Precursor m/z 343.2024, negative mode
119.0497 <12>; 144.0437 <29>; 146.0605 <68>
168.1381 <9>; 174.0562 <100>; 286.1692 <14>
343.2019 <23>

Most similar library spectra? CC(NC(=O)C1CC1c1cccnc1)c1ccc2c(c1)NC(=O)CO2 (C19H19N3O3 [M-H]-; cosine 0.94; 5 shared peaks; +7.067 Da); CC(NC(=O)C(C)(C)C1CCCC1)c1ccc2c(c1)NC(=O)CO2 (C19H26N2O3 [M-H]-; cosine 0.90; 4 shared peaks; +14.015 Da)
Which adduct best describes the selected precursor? [M-H]-
Which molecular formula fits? C20H28N2O3
Report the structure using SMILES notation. CC(NC(=O)CC1CCC(C)(C)CC1)c1ccc2c(c1)NC(=O)CO2
Which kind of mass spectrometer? Bruker timsTOF Pro 2
CE: 40 eV
CCS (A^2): 195.8
